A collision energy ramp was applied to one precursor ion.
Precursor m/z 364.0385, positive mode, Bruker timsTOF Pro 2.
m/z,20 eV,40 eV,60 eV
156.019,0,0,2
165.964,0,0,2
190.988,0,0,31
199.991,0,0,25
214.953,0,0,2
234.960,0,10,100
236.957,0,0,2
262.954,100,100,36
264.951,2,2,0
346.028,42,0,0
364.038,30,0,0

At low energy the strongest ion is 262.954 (C10H3ClF3OS+), but at high energy 234.960 (C9H3ClF3S+) outgrows it.
Adduct	[M+H]+
Fragments	346.028 C15H12ClF3NOS+; 262.954 C10H3ClF3OS+; 234.960 C9H3ClF3S+
Formula	C15H13ClF3NO2S
Name	1-[3-chloro-6-(trifluoromethyl)-1-benzothiophene-2-carbonyl]-3-methylpyrrolidin-3-ol
Smiles	CC1(O)CCN(C(=O)c2sc3cc(C(F)(F)F)ccc3c2Cl)C1
